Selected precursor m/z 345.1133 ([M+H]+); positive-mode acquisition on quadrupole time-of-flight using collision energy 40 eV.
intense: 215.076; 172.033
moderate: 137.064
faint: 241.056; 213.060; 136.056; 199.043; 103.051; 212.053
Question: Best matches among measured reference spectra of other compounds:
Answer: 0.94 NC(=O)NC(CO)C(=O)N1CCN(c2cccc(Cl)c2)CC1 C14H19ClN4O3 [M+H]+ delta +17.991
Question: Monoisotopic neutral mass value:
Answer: 344.1051
Question: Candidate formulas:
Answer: C14H18ClFN4O3 (+2.5 ppm), C14H21ClN4O2S (-3.9 ppm), C9H21ClN6O4S (+7.8 ppm), C11H20Cl2F2N6 (-10.0 ppm); 93 CHNOPSFCl formulas within 10 ppm
Question: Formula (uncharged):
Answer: C14H18ClFN4O3
Question: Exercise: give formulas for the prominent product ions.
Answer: 215.076 C10H13ClFN2+; 172.033 C8H8ClFN+; 137.064 C8H8FN+
Question: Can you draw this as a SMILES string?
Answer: NC(=O)NC(CO)C(=O)N1CCN(c2ccc(F)cc2Cl)CC1
